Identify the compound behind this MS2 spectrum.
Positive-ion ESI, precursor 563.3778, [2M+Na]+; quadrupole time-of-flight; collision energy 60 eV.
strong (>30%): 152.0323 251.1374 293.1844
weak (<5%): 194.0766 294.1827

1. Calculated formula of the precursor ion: C28H52N4NaO6+
2. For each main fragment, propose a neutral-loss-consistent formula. 293.1844 C14H26N2NaO3+; 251.1374 C11H20N2NaO3+; 152.0323 C5H7NNaO3+
3. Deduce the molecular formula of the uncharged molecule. C14H26N2O3
4. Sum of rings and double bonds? 3
5. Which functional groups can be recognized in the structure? ester; urea; piperidine
6. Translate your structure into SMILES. C(CCC(=O)OC(C)C)NC(=O)N1CCCC(C)C1
